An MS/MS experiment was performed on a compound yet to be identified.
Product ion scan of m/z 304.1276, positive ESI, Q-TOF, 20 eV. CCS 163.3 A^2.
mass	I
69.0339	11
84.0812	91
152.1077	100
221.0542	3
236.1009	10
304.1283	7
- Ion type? [M+H]+
- Product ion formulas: 236.1009 C9H13F3N3O+; 84.0812 C5H10N+; 69.0339 C4H5O+
- Fragment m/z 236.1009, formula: C9H13F3N3O+
- Diagnostic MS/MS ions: 84.0812 = tetrahydropyridinium (piperidine type)
- Molecular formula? C13H16F3N3O2
- What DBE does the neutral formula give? 6
- Structure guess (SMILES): O=C(C1CC1)N1CCCCC1c1nnc(CC(F)(F)F)o1
